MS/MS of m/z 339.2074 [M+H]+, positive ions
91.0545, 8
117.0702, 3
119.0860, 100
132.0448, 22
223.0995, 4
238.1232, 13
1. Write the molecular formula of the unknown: C21H26N2O2
2. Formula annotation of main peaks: 238.1232 C16H16NO+; 223.0995 C15H13NO+; 132.0448 C8H6NO+; 119.0860 C9H11+; 91.0545 C7H7+
3. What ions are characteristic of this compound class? 91.0545 = benzyl/tropylium
4. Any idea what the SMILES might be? Cc1ccc(C)c(CNc2ccccc2C(=O)N2CCCC(O)C2)c1
5. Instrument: Bruker timsTOF Pro 2
6. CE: 40 eV
7. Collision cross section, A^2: 180.4
